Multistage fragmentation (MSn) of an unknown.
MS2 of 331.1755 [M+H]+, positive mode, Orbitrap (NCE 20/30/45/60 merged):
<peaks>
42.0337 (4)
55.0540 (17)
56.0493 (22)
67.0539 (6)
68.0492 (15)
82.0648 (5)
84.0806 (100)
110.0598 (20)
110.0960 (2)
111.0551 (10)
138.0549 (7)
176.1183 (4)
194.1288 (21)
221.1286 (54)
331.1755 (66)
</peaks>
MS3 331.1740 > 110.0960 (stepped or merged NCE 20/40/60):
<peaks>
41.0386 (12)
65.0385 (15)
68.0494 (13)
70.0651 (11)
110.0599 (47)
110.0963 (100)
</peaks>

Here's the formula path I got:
C17H23N4O3+ -(C10H11N3O3)-> C7H12N+
Q: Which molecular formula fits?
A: C17H22N4O3
Q: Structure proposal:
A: Cc1ccc(OCC2CCN(C(=O)Cc3c(C)noc3C)C2)nn1
Q: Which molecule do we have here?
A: 2-(3,5-dimethyl-1,2-oxazol-4-yl)-1-(3-{[(6-methylpyridazin-3-yl)oxy]methyl}pyrrolidin-1-yl)ethan-1-one
